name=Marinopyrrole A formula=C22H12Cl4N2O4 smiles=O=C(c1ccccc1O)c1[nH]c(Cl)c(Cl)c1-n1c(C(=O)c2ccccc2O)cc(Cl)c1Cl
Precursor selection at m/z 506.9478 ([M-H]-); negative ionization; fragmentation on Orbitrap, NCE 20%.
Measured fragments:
- DOMINANT [30-100%]: 506.9466
- INTERMEDIATE [5-30%]: 350.9487, 386.9256, 470.9701
